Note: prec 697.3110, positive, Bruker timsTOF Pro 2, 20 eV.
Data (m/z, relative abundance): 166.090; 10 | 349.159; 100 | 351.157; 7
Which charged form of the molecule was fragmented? [2M+H]+. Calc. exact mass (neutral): 348.1508. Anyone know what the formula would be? C18H24N2O3S. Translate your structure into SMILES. CC(C)(C)S(=O)(=O)CCNC(=O)NCc1ccc2ccccc2c1. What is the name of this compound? 3-[2-(2-methylpropane-2-sulfonyl)ethyl]-1-[(naphthalen-2-yl)methyl]urea.
